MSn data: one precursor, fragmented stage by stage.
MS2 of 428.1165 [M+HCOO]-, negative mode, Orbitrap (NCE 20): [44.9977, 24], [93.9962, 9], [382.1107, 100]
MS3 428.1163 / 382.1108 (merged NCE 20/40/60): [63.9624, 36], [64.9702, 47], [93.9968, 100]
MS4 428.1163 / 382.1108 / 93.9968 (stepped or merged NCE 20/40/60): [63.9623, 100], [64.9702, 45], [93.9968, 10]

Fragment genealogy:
C17H23ClN5O4S-, minus CH2O2 gives C16H21ClN5O2S-, minus C15H17ClN4 gives CH4NO2S-
1. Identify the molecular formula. C16H22ClN5O2S
2. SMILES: CNS(=O)(=O)C1CCN(Cc2nnc(-c3ccc(Cl)cc3)n2C)CC1
